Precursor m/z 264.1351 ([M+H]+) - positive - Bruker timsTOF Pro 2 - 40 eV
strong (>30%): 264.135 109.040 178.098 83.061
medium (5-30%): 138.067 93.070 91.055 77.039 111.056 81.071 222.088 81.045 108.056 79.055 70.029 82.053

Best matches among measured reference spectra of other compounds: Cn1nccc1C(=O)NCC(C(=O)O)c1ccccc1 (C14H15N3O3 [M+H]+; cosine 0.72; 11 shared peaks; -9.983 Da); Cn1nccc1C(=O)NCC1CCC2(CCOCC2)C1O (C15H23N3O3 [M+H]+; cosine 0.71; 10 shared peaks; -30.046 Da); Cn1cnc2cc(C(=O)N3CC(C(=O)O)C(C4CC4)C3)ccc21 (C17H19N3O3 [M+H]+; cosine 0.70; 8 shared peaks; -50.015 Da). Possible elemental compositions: C10H18FN3O4 (-1.2 ppm), C13H17N3O3 (+3.2 ppm), C12H22ClNO3 (-3.8 ppm), C11H14FN7 (-6.3 ppm), C7H18N7O2P (+7.1 ppm); 12 CHNOPSFCl formulas within 10 ppm. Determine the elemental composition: C13H17N3O3. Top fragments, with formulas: 178.098 C9H12N3O+, 138.067 C6H8N3O+, 109.040 C5H5N2O+, 93.070 C7H9+, 83.061 C4H7N2+. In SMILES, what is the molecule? Cn1cncc1C(=O)N1CC(C(=O)O)C(C2CC2)C1.
